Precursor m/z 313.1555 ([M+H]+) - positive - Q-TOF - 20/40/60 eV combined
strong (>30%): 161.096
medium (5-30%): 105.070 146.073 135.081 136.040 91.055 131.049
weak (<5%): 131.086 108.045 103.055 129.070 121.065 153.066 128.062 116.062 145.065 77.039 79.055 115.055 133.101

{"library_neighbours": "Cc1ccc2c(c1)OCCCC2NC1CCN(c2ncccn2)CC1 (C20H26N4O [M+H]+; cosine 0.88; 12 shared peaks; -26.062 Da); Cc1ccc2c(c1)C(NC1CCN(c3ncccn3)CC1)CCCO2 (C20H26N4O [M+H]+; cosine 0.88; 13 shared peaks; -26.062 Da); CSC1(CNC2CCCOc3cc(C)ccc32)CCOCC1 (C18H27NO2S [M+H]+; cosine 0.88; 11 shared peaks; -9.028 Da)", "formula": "C18H20N2O3", "fragments": "161.096 C11H13O+; 146.073 C10H10O+; 105.070 C8H9+", "diagnostic_ions": "121.065 = methoxybenzyl, 91.055 = benzyl/tropylium", "rdbe": "10", "smiles": "COc1ccc2c(c1)CCCN(C(=O)c1ncoc1C1CC1)C2", "name": "2-(5-cyclopropyl-1,3-oxazole-4-carbonyl)-7-methoxy-2,3,4,5-tetrahydro-1H-2-benzazepine"}
